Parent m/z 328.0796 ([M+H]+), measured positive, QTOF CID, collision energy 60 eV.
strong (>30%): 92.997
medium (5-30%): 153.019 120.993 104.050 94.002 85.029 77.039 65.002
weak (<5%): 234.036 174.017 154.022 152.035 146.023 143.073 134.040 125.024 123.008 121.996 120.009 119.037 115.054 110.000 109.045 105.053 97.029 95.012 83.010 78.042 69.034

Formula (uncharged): C15H12F3NO4. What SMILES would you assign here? COC(=O)c1coc(C(=O)N(CC(F)(F)F)c2ccccc2)c1. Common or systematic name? methyl 5-[phenyl(2,2,2-trifluoroethyl)carbamoyl]furan-3-carboxylate.
